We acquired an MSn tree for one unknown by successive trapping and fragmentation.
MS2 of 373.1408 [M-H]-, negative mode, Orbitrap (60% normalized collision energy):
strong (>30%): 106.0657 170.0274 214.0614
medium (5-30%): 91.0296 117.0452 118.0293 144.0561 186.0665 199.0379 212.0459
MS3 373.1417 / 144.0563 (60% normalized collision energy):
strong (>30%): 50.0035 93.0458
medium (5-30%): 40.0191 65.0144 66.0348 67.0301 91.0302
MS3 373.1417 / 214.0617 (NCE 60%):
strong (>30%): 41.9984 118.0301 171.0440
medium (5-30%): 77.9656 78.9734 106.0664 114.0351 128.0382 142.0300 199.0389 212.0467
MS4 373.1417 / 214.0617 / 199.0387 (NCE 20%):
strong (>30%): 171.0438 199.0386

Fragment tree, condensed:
C20H17N6O2-, minus C12H11N3O2 gives C8H6N3-
C20H17N6O2-, minus C9H9N3 gives C11H8N3O2-, minus CH3 gives C10H5N3O2-
- Molecular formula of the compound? C20H18N6O2
- Please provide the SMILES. COc1cccc(-c2cc(NC(=O)c3cccc(-n4cccn4)n3)n(C)n2)c1
